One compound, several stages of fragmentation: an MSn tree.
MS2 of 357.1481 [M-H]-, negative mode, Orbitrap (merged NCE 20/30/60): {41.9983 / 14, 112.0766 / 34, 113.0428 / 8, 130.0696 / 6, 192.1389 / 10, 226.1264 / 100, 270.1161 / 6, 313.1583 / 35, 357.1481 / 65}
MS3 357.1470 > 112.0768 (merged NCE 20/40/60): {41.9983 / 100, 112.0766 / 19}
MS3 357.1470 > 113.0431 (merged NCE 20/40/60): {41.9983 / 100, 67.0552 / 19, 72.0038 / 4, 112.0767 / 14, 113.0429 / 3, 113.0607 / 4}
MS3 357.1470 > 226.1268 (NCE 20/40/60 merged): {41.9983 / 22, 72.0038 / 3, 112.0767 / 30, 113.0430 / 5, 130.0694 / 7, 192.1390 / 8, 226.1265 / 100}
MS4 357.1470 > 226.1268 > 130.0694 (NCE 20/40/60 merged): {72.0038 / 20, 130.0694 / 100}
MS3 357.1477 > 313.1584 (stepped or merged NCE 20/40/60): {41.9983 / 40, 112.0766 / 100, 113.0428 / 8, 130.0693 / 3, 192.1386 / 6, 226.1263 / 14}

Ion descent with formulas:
C16H25N2O5S- -(C10H15NO4S)-> C6H10NO-
C16H25N2O5S- -(C10H16N2O5)-> C6H9S-
C16H25N2O5S- -(C4H5NO4)-> C12H20NOS- -(C6H8O)-> C6H12NS-
C16H25N2O5S- -(CO2)-> C15H25N2O3S-
Elemental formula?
C16H26N2O5S
Elucidated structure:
CC1(C)CC1C(=O)NC(=CCCCCSCC(N)C(=O)O)C(=O)O
What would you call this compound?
Cilastatin
